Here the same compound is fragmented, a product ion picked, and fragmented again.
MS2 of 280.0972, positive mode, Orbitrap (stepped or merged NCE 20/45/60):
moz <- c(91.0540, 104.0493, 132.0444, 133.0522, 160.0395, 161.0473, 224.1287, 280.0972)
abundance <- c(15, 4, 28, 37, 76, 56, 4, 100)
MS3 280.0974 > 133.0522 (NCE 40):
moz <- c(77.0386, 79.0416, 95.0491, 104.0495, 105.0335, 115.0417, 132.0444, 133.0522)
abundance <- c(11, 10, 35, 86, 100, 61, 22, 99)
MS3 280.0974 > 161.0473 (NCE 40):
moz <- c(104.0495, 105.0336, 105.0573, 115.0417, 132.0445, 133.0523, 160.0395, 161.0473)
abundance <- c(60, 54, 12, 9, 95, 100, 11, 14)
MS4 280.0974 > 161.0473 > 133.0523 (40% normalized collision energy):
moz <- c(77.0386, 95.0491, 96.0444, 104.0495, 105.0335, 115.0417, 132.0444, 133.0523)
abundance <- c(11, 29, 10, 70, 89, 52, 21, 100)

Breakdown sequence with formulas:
C17H14NO3+ -(C9H7O2)-> C8H7NO+
C17H14NO3+ -(C8H7O)-> C9H7NO2+ -(CO)-> C8H7NO+
Adduct	[M+H]+
Formula	C17H13NO3
Class	Organic oxygen compounds > Organooxygen compounds > Carbonyl compounds
Smiles	O=C(COc1cccc2c(=O)[nH]ccc12)c1ccccc1
